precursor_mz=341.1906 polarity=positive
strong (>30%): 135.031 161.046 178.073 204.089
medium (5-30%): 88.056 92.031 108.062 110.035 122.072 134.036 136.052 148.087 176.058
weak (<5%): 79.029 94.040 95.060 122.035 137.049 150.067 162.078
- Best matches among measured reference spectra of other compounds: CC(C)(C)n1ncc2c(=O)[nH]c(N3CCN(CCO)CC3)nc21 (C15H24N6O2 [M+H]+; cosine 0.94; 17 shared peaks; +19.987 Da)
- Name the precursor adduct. [M+H]+
- Mass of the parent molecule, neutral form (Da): 340.1823
- Give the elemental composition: C15H22F2N6O
- Interpreted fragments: 178.073 C7H8N5O+; 161.046 C7H5N4O+; 135.031 C5H3N4O+
- Annotated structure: CC(C)(C)n1ncc2c(=O)[nH]c(N3CCN(CC(F)F)CC3)nc21
- Which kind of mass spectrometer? Bruker timsTOF Pro 2
- Which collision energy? 60 eV
- Collision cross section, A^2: 182.1
